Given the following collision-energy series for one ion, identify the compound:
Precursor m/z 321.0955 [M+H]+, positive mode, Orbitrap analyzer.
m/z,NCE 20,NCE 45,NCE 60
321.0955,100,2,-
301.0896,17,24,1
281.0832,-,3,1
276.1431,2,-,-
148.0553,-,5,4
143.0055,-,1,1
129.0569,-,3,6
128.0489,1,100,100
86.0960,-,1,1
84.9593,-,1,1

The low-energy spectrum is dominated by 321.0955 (C15H12F3N4O+), the high-energy spectrum by 128.0489 (C9H6N+).
FORMULA: C15H11F3N4O
SMILES: Cn1cc(NC(=O)c2ccc3ncccc3c2)c(C(F)(F)F)n1
